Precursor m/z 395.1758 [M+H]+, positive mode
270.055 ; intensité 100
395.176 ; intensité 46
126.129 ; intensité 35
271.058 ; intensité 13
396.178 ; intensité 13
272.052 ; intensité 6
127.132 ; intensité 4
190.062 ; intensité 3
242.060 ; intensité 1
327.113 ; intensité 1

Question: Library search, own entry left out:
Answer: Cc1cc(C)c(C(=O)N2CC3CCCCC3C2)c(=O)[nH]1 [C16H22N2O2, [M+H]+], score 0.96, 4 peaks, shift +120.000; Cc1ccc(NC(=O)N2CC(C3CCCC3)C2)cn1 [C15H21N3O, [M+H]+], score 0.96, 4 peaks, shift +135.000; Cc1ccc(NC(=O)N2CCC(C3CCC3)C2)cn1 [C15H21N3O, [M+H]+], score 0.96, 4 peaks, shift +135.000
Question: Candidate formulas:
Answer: C11H23F5N8S (-0.3 ppm), C18H26N4O4S (+2.7 ppm), C24H27O3P (-3.2 ppm), C24H21F3N2 (+7.2 ppm); 111 CHNOPSFCl formulas within 10 ppm
Question: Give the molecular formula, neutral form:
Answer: C18H26N4O4S
Question: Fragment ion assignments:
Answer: 126.129 C8H16N+
Question: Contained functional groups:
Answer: amide, sulfonamide, pyrimidine
Question: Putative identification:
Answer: N-cyclopentyl-N-cyclopropyl-2-{7-methanesulfonyl-4-oxo-3H,4H,5H,6H,7H,8H-pyrido[3,4-d]pyrimidin-3-yl}acetamide
Question: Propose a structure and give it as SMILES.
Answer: C1(N(C(=O)Cn2cnc3c(c2=O)CCN(S(C)(=O)=O)C3)C2CC2)CCCC1
Question: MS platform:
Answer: Bruker timsTOF Pro 2
Question: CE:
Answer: 20 eV
Question: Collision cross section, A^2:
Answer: 199.8
